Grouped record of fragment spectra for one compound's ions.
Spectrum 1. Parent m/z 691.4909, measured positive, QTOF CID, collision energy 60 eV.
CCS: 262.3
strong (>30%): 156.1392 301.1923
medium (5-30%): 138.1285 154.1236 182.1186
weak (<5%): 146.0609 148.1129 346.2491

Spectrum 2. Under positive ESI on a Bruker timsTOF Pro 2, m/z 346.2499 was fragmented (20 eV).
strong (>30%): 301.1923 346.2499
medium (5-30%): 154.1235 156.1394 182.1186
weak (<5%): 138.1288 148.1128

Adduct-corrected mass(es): 345.2418 from 691.4909 as [2M+H]+; 345.2426 from 346.2499 as [M+H]+.
Formula	C20H31N3O2
Fragments	from the [M+H]+ precursor, 301.1923 C18H25N2O2+; 182.1186 C10H16NO2+; 156.1394 C9H18NO+; 154.1235 C9H16NO+; 148.1128 C10H14N+
Smiles	CN(C)Cc1ccc(CNC(=O)N2CCC(C3CCCO3)CC2)cc1
